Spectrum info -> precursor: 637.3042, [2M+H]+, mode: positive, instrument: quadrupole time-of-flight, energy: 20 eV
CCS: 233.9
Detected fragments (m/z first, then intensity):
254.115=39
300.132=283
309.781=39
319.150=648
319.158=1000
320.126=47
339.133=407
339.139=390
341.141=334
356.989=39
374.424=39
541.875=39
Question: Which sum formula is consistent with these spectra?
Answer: C16H19FN4O2
Question: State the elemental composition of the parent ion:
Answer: C32H39F2N8O4+
